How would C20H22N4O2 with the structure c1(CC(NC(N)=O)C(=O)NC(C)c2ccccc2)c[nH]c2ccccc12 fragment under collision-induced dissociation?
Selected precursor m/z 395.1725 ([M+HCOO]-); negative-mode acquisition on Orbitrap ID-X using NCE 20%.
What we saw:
intense (above 30% of base peak):
306.1608 349.1666
moderate (5-30%):
41.9981 44.9977
